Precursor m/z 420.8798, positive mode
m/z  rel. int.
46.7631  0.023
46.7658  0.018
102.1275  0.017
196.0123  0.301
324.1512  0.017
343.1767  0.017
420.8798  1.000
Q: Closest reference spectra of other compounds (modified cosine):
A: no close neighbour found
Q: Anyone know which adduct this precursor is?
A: [M+H]+
Q: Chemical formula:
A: C12H9BrN2O2S4
Q: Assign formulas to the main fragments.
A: 196.0123 C8H8N2S2+
Q: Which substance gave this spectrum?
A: Cyto6H6
Q: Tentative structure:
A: CSc1nc2ccc(NS(=O)(=O)c3ccc(Br)s3)cc2s1
Q: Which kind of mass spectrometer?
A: Orbitrap ID-X
Q: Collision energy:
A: 20% (normalized)
